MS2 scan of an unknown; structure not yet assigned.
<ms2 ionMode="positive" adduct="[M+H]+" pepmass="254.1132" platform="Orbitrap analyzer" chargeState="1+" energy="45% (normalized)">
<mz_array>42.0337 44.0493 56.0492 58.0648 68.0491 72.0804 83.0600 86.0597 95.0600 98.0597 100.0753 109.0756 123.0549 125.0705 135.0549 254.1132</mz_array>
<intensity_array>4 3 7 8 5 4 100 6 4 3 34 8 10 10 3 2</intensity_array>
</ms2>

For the [M+H]+ case the neutral comes to 254.1132 - 1.0073 = 253.1059 Da.
There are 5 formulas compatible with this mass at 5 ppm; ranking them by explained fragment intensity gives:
C11H15N3O4 -1.3 ppm, 100%
C9H17F2N3OS -0.5 ppm, 94%
C6H16ClN7O2 +2.1 ppm, 83%
C12H16FN3S +4.1 ppm, 68%
C11H21ClFNS -3.2 ppm, 15%
Preferred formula C11H15N3O4 -- -1.3 ppm, RDBE 6, strongest fragment support.
Can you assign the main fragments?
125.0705 C6H9N2O+, loss of C5H7NO3
123.0549 C6H7N2O+, loss of C5H9NO3
109.0756 C6H9N2+, loss of C5H7NO4
100.0753 C5H10NO+, loss of C6H6N2O3; methylene-morpholinium
83.0600 C4H7N2+, loss of C7H9NO4
58.0648 C3H8N+, loss of C8H8N2O4
56.0492 C3H6N+, loss of C8H10N2O4
Bond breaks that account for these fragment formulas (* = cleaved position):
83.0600 *c1ccnn1C
Candidate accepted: CCN1C(=O)COC(C(=O)O)C1c1ccnn1C, C11H15N3O4.
